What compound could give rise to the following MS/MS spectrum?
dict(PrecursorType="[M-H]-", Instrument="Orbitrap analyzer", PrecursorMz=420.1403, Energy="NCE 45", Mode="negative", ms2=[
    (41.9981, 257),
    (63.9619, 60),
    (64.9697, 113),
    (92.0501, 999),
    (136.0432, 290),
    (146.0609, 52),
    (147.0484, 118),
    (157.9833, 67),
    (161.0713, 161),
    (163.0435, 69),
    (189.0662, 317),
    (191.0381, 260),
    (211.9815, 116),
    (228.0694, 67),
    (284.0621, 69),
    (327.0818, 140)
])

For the [M-H]- case the neutral comes to 420.1403 + 1.0073 = 421.1476 Da.
Got 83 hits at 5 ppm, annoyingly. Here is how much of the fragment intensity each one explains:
C13H24FN9O2S2 -0.6 ppm, 94%
C20H24FN3O4S +1.0 ppm, 98%
C17H25F2N3O5S -1.7 ppm, 94%
C16H29ClN5O2PS +1.8 ppm, 96%
C14H28N7O2PS2 -1.8 ppm, 94%
Final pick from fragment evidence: C20H24FN3O4S, at +1.0 ppm, RDBE 10.
Fragment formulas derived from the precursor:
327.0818 C14H16FN2O4S-, loss of C6H7N
189.0662 C10H9N2O2-, loss of C10H14FNO2S
161.0713 C9H9N2O-, loss of C11H14FNO3S
146.0609 C9H8NO-, loss of C11H15FN2O3S
136.0432 C4H10NO2S-, loss of C16H13FN2O2
92.0501 C6H6N-, loss of C14H17FN2O4S
64.9697 HO2S-, loss of C20H22FN3O2
63.9619 O2S-, loss of C20H23FN3O2
41.9981 CNO-, loss of C19H23FN2O3S; cyanate
Fragment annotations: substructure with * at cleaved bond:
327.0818 *C(=O)C(C)NC(=O)c1ccc(F)c(S(=O)(=O)N(CC)CC)c1
189.0662 *C(=O)NC(C)C(=O)Nc1ccccc1
161.0713 *NC(C)C(=O)Nc1ccccc1
146.0609 *C(C)C(=O)Nc1ccccc1
It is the C20H24FN3O4S compound drawn as CCN(CC)S(=O)(=O)c1cc(C(=O)NC(C)C(=O)Nc2ccccc2)ccc1F.
